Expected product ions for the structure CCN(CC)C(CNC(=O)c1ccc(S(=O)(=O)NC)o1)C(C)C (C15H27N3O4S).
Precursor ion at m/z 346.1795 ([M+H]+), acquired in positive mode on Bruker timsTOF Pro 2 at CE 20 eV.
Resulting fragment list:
major (above 30% of base peak): 346.1801 [C15H28N3O4S+], 273.0911 [C11H17N2O4S+], 217.0284
moderate (5-30%): 205.0285, 188.0020 [C6H6NO4S+], 74.0965 [C4H12N+]
minor (below 5%): 275.0893, 219.0257
